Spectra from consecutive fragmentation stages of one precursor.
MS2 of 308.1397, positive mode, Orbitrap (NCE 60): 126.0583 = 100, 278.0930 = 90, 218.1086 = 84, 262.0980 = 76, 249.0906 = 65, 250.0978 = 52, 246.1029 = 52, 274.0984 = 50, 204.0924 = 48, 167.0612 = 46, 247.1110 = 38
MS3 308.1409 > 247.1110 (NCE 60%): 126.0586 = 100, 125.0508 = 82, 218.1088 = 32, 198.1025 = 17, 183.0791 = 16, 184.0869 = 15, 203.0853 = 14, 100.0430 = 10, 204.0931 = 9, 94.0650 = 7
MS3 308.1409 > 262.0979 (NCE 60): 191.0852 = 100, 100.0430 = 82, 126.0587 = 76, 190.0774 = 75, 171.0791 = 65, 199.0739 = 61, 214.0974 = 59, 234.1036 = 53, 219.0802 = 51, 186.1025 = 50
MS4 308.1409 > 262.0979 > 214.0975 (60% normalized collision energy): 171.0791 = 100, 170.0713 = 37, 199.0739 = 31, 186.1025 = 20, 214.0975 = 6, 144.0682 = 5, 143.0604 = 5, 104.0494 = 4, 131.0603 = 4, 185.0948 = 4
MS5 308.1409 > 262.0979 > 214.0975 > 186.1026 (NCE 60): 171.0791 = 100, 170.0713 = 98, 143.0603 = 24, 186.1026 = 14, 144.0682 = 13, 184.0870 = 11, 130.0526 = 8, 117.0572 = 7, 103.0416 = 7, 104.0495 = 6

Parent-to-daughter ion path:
C15H19FN3O3+ -(C2H5O2)-> C13H14FN3O+
C15H19FN3O3+ -(C2H6O)-> C13H13FN3O2+ -(CHFO)-> C12H12N3O+ -(CO)-> C11H12N3+
1. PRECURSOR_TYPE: [M+H]+
2. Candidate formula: C15H18FN3O3
3. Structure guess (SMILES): c1(OC)cc(Nc2ncnc(CC)c2F)cc(OC)c1OC
